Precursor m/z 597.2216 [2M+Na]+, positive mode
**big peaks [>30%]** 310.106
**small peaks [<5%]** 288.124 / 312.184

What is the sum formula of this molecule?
C16H17NO4
Give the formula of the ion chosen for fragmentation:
C32H34N2NaO8+
Structure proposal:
CC(C)c1ccc(N(C)C(=O)c2ccc(C(=O)O)o2)cc1
Instrument:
Bruker timsTOF Pro 2
Which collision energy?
20/40/60 eV combined
Collision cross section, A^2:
255.7
